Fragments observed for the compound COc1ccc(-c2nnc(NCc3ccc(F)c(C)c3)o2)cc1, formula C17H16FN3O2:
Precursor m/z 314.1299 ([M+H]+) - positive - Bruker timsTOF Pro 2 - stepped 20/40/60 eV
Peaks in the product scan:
mz: [77.039, 97.045, 103.055, 123.061, 314.131]
rel: [94, 24, 83, 1000, 111]
label: ["C6H5+", "C6H6F+", "C8H7+", "C8H8F+", "C17H17FN3O2+"]
CCS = 177.4
